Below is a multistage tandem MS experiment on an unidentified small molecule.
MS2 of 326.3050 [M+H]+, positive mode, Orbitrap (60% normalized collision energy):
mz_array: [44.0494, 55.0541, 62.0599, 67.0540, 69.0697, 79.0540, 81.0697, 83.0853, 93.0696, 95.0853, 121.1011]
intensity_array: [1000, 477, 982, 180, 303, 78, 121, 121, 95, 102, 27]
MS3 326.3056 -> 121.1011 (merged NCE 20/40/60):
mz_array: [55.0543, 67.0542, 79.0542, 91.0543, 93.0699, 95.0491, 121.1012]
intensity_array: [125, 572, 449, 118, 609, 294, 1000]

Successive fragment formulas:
C20H40NO2+ -(C11H27NO2)-> C9H13+
Identify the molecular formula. C20H39NO2. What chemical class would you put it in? Amines. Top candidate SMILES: C(CCC=CCCCCCCCC(=O)NCCO)CCCCC. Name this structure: n-oleoylethanolamine.
